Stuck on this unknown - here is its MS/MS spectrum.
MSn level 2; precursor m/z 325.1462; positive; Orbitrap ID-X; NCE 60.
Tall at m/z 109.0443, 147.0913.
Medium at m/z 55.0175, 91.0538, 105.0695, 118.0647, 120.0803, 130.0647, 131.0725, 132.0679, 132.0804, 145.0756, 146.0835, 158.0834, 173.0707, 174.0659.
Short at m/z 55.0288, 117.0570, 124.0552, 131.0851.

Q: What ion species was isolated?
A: [M+H]+
Q: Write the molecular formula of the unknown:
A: C18H17FN4O
Q: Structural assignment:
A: Cc1cccc(Nc2nc(=O)c(Cc3ccc(F)cc3)n[nH]2)c1C
